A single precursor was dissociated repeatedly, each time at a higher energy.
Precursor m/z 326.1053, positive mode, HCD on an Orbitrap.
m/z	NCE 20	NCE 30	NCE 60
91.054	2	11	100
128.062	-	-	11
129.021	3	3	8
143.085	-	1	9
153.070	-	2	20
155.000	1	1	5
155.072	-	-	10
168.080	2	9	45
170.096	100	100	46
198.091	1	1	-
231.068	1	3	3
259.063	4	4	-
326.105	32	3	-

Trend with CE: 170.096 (C12H12N+) dominant early, 91.054 (C7H7+) dominant late.
- Ion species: [M+H]+
- Major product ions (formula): 170.096 C12H12N+; 168.080 C12H10N+; 153.070 C12H9+; 91.054 C7H7+
- Which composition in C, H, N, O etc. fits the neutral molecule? C18H16ClN3O
- SMILES: O=C(Nc1ccc(Cl)cn1)C(Cc1ccccc1)n1cccc1
